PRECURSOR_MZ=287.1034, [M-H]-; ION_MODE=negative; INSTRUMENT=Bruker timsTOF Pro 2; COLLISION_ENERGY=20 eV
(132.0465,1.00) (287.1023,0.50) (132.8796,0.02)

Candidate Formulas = C15H16N2O4 (-1.1 ppm), C10H16F4N2O3 (+3.4 ppm), C8H16N8O2S (-3.5 ppm), C9H18F2N2O6 (-9.1 ppm), C11H20N4OS2 (+9.8 ppm); 37 CHNOPSFCl formulas within 10 ppm
Formula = C15H16N2O4
Fragments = 132.0465 C8H6NO-
Smiles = Cc1ccc2oc(C(=O)N3CCCC(C(=O)O)C3)cc2n1
